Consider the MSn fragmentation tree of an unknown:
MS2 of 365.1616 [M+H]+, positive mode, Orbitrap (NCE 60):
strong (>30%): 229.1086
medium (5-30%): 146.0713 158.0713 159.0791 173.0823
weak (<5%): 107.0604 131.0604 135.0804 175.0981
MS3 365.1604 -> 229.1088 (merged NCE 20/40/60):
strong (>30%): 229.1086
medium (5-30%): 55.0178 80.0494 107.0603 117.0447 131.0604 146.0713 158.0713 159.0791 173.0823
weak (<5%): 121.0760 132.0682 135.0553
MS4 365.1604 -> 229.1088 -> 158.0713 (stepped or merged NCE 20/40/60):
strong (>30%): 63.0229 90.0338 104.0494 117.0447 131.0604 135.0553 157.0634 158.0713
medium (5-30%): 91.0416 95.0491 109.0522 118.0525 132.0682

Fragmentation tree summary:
C20H21N4O3+ -(C8H8O2)-> C12H13N4O+ -(C3H5NO)-> C9H8N3+
formula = C20H20N4O3
smiles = COc1ccc2c(c1)CC(C(=O)NCc1ccnc(-n3ccnc3)c1)CO2
